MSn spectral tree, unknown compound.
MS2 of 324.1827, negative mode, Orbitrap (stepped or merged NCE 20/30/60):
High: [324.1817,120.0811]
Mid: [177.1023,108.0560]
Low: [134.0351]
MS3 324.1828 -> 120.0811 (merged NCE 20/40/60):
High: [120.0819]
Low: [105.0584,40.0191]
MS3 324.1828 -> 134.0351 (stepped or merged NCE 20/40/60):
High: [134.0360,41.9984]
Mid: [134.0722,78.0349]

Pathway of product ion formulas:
C18H22N5O- -(C10H12N4O)-> C8H10N-
adduct	[M-H]-
formula	C18H23N5O
smiles	c1c(C)cc(C)cc1NC(=O)N(C)C1CN(c2ccc(C)nn2)C1
